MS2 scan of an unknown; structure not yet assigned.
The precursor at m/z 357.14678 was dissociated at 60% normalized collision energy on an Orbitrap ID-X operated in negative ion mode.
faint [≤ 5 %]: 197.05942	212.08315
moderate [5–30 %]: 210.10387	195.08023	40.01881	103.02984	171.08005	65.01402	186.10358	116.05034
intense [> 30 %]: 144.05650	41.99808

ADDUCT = [M-H]-
PRECURSOR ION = C20H17N6O-
FRAGMENTS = 195.08023 C12H9N3-, 171.08005 C10H9N3-, 144.05650 C8H6N3-, 65.01402 C3HN2-, 41.99808 CNO-
FORMULA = C20H18N6O
RDBE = 15
SMILES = Cc1ncn(-c2ccc(NC(=O)c3cc(-c4ccccn4)n[nH]3)cc2)c1C
